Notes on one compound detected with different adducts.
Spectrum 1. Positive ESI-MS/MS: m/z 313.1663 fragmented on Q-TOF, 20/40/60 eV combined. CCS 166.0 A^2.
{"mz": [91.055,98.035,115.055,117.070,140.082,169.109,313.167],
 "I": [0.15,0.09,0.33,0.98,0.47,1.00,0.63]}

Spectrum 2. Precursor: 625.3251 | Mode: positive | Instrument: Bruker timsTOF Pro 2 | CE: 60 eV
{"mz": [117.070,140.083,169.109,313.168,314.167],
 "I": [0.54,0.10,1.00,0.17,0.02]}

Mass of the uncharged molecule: 312.1590 from 313.1663 as [M+H]+; 312.1589 from 625.3251 as [2M+H]+.
Neutral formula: C17H20N4O2. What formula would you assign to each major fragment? from the [M+H]+ precursor, 169.109 C7H13N4O+; 140.082 C6H10N3O+; 117.070 C9H9+; 115.055 C9H7+; 91.055 C7H7+. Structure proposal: O=C(C1Cc2ccccc2C1)N1CCCC(c2nc(=O)[nH][nH]2)C1.
